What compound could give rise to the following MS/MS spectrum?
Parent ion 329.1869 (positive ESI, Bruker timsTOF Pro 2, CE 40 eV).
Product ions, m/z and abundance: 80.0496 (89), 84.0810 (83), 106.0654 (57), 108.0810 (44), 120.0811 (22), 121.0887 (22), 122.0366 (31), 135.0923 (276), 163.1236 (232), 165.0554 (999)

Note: [M+H]+ assumed; M = 329.1869 - 1.0073 = 328.1796 Da.
My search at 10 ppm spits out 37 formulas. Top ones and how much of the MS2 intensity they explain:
C16H25FN2O4 -0.6 ppm, 100%
C12H24N8OS +0.7 ppm, 98%
C9H25FN8O2S -2.7 ppm, 74%
C19H24N2O3 +2.8 ppm, 100%
C16H28N2O3S -7.4 ppm, 100%
Fragment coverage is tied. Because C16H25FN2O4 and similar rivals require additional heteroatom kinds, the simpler C19H24N2O3 is chosen (+2.8 ppm; RDBE 9).
With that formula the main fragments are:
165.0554 C9H9O3+, loss of C10H16N2
163.1236 C10H15N2+, loss of C9H10O3
135.0923 C8H11N2+, loss of C11H14O3
122.0366 C7H6O2+, loss of C12H19N2O
108.0810 C7H10N+, loss of C12H15NO3
106.0654 C7H8N+, loss of C12H17NO3
84.0810 C5H10N+, loss of C14H15NO3
80.0496 C5H6N+, loss of C14H19NO3
It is N-ethyl-2,4-dimethoxy-N-[1-(pyridin-4-yl)propyl]benzamide, C19H24N2O3; SMILES string CCC(c1ccncc1)N(CC)C(=O)c1ccc(OC)cc1OC.
